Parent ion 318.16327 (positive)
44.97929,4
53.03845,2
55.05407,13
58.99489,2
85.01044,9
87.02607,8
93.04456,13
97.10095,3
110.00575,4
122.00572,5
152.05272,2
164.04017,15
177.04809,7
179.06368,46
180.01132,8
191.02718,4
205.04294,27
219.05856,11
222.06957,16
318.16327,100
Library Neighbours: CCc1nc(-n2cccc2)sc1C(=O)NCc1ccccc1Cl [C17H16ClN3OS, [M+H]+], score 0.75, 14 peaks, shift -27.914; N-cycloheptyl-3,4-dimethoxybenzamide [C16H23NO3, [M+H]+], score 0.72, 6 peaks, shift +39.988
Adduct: [M+H]+
Formula: C17H23N3OS
Fragments: 222.06957 C10H12N3OS+, 205.04294 C10H9N2OS+, 179.06368 C9H11N2S+
Rdbe: 8
Smiles: CCc1nc(-n2cccc2)sc1C(=O)NC1CCC(C)CC1
Name: 4-ETHYL-N-(4-METHYLCYCLOHEXYL)-2-(1H-PYRROL-1-YL)-1,3-THIAZOLE-5-CARBOXAMIDE
Instrument: Orbitrap ID-X
Collision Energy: NCE 20/30/45/60 merged
